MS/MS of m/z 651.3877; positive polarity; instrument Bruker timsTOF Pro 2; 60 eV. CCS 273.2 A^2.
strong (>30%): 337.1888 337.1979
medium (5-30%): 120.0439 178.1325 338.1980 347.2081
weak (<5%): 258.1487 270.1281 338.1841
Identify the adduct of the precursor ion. [2M+Na]+. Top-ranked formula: C19H26N2O2. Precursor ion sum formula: C38H52N4NaO4+. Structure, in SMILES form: CC1(C)CCCC(C(=O)Nc2ccc(C(=O)NC3CC3)cc2)C1. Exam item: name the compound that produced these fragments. N-cyclopropyl-4-(3,3-dimethylcyclohexaneamido)benzamide.
